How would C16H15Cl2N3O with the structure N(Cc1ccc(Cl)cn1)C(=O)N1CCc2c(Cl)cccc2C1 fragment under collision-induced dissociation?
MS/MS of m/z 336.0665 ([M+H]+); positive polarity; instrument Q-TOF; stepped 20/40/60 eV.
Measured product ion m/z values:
90.034=11 115.055=12 116.062=14 126.011=100 151.031=8 168.058=60 169.017=81 176.027=10 194.037=8
CCS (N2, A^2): 179.3
